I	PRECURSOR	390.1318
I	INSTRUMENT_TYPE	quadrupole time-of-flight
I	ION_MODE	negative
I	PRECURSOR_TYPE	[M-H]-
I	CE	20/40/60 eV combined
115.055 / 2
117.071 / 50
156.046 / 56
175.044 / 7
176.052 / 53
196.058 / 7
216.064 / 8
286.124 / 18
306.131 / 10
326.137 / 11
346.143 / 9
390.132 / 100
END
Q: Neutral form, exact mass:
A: 391.1395
Q: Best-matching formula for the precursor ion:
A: C21H19F3NO3-
Q: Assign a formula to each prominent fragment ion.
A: 176.052 C10H7FNO-, 156.046 C10H6NO-, 117.071 C9H9-
Q: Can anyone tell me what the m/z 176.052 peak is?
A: C10H7FNO-
Q: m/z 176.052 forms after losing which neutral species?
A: C11H12F2O2
Q: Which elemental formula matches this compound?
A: C21H20F3NO3
Q: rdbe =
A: 11
Q: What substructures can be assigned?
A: carboxylic acid, amide, benzene ring, pyrrolidine, trifluoromethyl
Q: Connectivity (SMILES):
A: O=C(O)C1CN(C(=O)c2ccccc2CCC(F)(F)F)CC1c1ccccc1
